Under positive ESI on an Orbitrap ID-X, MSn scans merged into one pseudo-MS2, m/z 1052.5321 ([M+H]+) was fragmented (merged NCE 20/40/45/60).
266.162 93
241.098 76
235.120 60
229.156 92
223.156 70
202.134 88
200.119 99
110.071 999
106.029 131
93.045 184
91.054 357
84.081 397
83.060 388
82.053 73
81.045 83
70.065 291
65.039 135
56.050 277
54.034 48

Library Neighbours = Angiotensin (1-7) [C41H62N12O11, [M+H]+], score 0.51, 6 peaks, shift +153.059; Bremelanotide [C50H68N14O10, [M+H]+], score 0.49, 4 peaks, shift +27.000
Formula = C52H69N13O11
Fragments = 110.071 C5H8N3+, 84.081 C5H10N+, 83.060 C4H7N2+
Class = Amino acids, peptides, and analogues
Smiles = O=C(NC(Cc1cnc[nH]1)C(=O)N1CCCC1C(=O)NC(C(=O)O)C(C)CC)C(CCCCNC(=O)C(CCCN=C(N)N)NC(=O)OCc1ccccc1)NC(=O)C(Cc1ccc(O)cc1)NC(=O)c1cccnc1
